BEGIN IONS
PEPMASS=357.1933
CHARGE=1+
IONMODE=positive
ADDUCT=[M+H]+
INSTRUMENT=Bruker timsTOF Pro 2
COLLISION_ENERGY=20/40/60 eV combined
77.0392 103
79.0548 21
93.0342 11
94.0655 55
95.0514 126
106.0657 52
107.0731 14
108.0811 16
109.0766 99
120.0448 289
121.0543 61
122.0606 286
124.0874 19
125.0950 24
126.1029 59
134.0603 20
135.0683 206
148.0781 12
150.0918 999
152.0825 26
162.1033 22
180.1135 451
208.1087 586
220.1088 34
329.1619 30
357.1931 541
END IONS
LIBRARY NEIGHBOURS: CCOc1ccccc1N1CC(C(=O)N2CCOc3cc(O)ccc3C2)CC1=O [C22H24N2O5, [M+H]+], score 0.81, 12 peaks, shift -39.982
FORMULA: C19H24N4O3
FRAGMENTS: 208.1087 C10H14N3O2+, 180.1135 C9H14N3O+, 150.0918 C9H12NO+, 122.0606 C7H8NO+, 120.0448 C7H6NO+, 109.0766 C6H9N2+, 95.0514 C6H7O+, 77.0392 C6H5+
DIAGNOSTIC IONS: 77.0392 = phenyl
SMILES: CCOc1ccccc1N1CC(C(=O)Nc2c(C)nn(C)c2C)CC1=O
